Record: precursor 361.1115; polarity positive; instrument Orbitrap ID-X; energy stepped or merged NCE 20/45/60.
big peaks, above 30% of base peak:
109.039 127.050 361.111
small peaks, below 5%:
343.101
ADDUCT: [M+H]+
NEUTRAL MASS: 360.1045
FORMULA: C20H16N4OS
PRECURSOR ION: C20H17N4OS+
FRAGMENTS: 343.101 C20H15N4S+, 109.039 C5H5N2O+
NEUTRAL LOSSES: H2O (water) to 343.101
RDBE: 15
SMILES: Cn1ccc(C(=O)Nc2nc(-c3ccc(-c4ccccc4)cc3)cs2)n1
